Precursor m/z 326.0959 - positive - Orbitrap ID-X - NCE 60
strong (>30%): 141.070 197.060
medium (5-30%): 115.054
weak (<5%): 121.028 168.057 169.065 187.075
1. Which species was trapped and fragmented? [M+H]+
2. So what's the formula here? C17H15N3O2S
3. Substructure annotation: amide; benzene ring
4. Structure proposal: CCc1nnc(NC(=O)c2ccc(Oc3ccccc3)cc2)s1
